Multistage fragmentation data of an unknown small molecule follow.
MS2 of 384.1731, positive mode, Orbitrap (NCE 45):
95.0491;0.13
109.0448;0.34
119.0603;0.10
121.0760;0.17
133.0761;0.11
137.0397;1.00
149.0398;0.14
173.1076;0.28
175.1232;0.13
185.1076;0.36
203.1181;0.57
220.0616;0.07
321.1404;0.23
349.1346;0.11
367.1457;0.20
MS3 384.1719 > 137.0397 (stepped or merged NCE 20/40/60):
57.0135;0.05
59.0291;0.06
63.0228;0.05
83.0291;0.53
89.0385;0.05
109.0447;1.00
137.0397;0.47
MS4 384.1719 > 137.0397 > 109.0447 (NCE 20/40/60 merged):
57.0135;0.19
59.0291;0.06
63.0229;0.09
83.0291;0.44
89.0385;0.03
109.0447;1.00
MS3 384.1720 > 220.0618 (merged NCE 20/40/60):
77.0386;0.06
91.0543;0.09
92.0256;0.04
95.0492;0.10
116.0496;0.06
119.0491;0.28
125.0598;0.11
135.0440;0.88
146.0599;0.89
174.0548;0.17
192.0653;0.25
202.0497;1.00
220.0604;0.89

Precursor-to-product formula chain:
C21H23FN3O3+ -(C13H17N3O2)-> C8H6FO+ -(CO)-> C7H6F+
C21H23FN3O3+ -(C7H15FNO2)-> C14H8N2O+
1. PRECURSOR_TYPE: [M+H]+
2. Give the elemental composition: C21H22FN3O3
3. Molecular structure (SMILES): NC(=O)C1CCN(c2ccccc2NC(=O)C2Cc3cc(F)ccc3O2)CC1
